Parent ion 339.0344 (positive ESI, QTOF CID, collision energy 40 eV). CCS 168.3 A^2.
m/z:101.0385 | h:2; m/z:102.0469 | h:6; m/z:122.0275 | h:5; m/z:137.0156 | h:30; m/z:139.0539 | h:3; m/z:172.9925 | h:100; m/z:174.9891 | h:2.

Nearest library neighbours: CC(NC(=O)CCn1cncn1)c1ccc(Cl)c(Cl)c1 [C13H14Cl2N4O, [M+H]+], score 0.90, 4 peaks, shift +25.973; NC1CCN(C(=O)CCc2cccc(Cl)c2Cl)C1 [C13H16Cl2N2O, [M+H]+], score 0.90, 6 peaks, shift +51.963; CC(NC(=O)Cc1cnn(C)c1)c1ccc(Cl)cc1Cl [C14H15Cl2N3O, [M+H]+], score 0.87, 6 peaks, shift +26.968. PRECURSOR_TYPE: [M+H]+. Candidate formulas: C16H13ClFO3P (-1.1 ppm), C19H6N4OS (+2.6 ppm), C12H16Cl2N2O3S (+3.7 ppm), C10H11F5O5S (+7.1 ppm), C11H13ClF2N4S2 (+9.8 ppm); 128 CHNOPSFCl formulas within 10 ppm. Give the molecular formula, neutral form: C12H16Cl2N2O3S. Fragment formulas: 172.9925 C8H7Cl2+, 137.0156 C8H6Cl+, 102.0469 C8H6+. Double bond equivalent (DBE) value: 5. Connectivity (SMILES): CC(C(=O)NCCNS(C)(=O)=O)c1c(Cl)cccc1Cl.
